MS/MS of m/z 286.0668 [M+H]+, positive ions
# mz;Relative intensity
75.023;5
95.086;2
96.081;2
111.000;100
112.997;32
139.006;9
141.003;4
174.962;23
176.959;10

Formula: C13H16ClNO2S
Smiles: CC1=C(C)CN(S(=O)(=O)c2ccc(Cl)cc2)CC1
Instrument: Bruker timsTOF Pro 2
Collision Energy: 40 eV
Ccs: 160.9
